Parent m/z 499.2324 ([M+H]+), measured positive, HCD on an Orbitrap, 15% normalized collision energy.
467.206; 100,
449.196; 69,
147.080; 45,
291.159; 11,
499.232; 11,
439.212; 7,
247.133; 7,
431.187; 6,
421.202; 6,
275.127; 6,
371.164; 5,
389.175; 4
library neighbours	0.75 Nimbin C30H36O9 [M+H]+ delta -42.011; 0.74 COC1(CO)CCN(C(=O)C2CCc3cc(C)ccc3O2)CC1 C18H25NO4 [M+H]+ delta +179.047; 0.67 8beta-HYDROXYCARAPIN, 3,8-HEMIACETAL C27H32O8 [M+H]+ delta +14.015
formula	C28H34O8
precursor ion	C28H35O8+
class	Triterpenoids
np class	Terpenoids > Triterpenoids
groups	ester, ketone, alcohol, methoxy, furan
smiles	COC(=O)CC1C2(C)C3=C(C)C(c4ccoc4)CC3OC2C(O)C2C(C)(C(=O)OC)C=CC(=O)C21C
name	Deacetylnimbin
